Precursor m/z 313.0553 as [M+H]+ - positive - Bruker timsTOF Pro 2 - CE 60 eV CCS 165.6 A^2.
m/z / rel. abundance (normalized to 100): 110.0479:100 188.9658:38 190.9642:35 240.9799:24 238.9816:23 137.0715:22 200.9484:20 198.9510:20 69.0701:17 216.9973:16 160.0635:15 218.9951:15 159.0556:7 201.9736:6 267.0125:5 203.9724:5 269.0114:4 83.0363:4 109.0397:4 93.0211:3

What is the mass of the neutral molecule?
312.0473
Which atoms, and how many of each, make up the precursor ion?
C13H18BrN2O2+
What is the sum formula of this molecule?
C13H17BrN2O2
Structure, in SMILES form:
CCn1cc(Br)c(=O)c(NC(=O)C2(C)CCC2)c1
